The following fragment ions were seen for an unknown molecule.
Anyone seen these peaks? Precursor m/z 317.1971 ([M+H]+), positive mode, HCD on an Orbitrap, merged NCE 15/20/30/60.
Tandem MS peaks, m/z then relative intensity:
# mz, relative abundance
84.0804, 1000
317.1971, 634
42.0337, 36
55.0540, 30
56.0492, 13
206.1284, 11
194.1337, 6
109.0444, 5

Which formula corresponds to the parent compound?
C17H24N4O2
Annotation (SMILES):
Cc1cccc(C(=O)N2CCN(C(=O)CN3CCCC3)CC2)n1
